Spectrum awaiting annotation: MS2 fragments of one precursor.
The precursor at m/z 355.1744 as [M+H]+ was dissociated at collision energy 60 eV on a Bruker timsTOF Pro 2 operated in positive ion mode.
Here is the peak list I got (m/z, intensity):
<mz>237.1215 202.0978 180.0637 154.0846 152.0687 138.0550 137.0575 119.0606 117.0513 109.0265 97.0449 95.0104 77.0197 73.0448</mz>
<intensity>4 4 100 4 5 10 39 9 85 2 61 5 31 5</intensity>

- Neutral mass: 354.1667
- Can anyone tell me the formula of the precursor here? C17H22F3N4O+
- Propose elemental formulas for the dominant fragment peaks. 180.0637 C7H9F3NO+; 137.0575 C6H8F3+; 117.0513 C6H7F2+; 97.0449 C6H6F+; 77.0197 C3H3F2+
- Ion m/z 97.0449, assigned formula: C6H6F+
- To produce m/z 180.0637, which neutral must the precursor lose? C10H13N3
- So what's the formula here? C17H21F3N4O
- Hydrogen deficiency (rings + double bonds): 8
- Functional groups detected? urea; benzene ring; piperidine; imidazole; trifluoromethyl
- Annotated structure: O=C(NCCCn1cnc2ccccc21)N1CCCC(C(F)(F)F)C1
